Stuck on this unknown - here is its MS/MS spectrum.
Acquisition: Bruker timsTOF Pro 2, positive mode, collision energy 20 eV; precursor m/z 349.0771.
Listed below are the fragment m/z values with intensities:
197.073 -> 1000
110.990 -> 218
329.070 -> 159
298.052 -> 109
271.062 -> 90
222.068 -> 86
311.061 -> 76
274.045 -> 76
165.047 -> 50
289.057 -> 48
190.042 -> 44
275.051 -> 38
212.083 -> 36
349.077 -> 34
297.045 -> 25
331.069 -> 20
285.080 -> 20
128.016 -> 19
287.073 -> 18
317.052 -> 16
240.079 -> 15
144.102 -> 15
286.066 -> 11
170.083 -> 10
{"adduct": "[M+H]+", "formula": "C15H13FN4O3S", "name": "methyl N-[2-fluoro-5-({[5-(thiophen-3-yl)-1,2,4-oxadiazol-3-yl]methyl}amino)phenyl]carbamate", "smiles": "COC(=O)Nc1cc(NCc2noc(-c3ccsc3)n2)ccc1F"}
